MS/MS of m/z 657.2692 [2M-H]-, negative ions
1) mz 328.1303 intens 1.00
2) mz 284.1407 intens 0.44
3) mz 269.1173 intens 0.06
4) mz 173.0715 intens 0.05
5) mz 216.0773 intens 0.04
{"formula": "C17H19N3O4", "precursor_ion": "C34H37N6O8-", "fragments": "328.1303 C17H18N3O4-, 284.1407 C16H18N3O2-, 173.0715 C10H9N2O-", "groups": "carboxylic acid, amide, methoxy, benzene ring, pyrrolidine, pyrazole", "smiles": "COc1ccc(-c2cc(C(=O)N3CCC(C)(C(=O)O)C3)[nH]n2)cc1", "name": "1-[3-(4-methoxyphenyl)-1H-pyrazole-5-carbonyl]-3-methylpyrrolidine-3-carboxylic acid", "instrument": "Bruker timsTOF Pro 2", "collision_energy": "stepped 20/40/60 eV", "ccs": "294.8"}
